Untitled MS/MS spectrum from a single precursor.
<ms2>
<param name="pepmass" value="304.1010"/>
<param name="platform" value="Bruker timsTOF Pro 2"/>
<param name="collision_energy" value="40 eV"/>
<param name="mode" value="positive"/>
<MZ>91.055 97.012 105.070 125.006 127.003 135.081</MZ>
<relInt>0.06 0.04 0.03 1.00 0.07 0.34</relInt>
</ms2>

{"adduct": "[M+H]+", "neutral_mass": "303.0929", "diagnostic_ions": "91.055 = benzyl/tropylium", "formula": "C16H17NO3S", "rdbe": "9", "groups": "ester, amide, methoxy, benzene ring, thiophene", "smiles": "COC(=O)C(NC(=O)c1ccc(C)s1)c1ccc(C)cc1"}
